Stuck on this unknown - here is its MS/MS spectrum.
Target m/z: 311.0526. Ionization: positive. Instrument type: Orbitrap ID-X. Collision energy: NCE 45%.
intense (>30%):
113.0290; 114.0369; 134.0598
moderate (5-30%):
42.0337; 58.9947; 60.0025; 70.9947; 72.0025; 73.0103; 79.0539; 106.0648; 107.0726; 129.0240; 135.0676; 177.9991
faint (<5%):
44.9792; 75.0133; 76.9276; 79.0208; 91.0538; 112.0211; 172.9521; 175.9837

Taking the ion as [M+H]+, the neutral mass is 311.0526 - 1.0073 = 310.0453 Da.
Candidate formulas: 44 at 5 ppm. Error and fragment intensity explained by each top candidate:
C11H8F2N6OS +1.6 ppm, 98%
C8H9F3N6O2S -2.1 ppm, 98%
C13H14N2O3S2 +2.4 ppm, 97%
C9H13F2N4O2PS -3.8 ppm, 98%
Rather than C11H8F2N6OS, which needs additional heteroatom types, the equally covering C13H14N2O3S2 is selected (+2.4 ppm, RDBE 8).
The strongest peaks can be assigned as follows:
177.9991 C5H8NO2S2+, loss of C8H7NO
135.0676 C8H9NO+, loss of C5H6NO2S2
134.0598 C8H8NO+, loss of C5H7NO2S2
114.0369 C5H8NS+, loss of C8H7NO3S
113.0290 C5H7NS+, loss of C8H8NO3S
107.0726 C7H9N+, loss of C6H6NO3S2
106.0648 C7H8N+, loss of C6H7NO3S2
Parts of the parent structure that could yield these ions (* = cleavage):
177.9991 *S(=O)(=O)c1sc(C)nc1C
135.0676 *Nc1ccc2c(c1)COC2
134.0598 *Nc1ccc2c(c1)COC2
114.0369 *c1sc(C)nc1C
The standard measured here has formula C13H14N2O3S2 and structure Cc1nc(C)c(S(=O)(=O)Nc2ccc3c(c2)COC3)s1.
